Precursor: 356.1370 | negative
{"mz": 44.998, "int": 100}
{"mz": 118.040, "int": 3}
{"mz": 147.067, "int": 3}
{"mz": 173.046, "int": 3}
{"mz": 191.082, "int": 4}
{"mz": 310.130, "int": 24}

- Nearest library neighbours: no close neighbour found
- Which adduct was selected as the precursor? [M+HCOO]-
- Mass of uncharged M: 311.1382
- Candidate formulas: C10H23Cl2N7 (-1.3 ppm), C13H18FN5O3 (-1.8 ppm), C16H17N5O2 (+1.8 ppm), C12H25NO6S (-4.7 ppm); 14 CHNOPSFCl formulas within 5 ppm
- What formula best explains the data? C16H17N5O2
- Formula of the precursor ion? C17H18N5O4-
- Which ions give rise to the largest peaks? 310.130 C16H16N5O2-
- RDBE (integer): 11
- Inferred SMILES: COc1ccc(CNC(=O)NCc2nnc3ccccn23)cc1
- Title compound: 1-(4-methoxybenzyl)-3-([1,2,4]triazolo[4,3-a]pyridin-3-ylmethyl)urea
- Which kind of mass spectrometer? Orbitrap ID-X
- Which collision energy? NCE 20
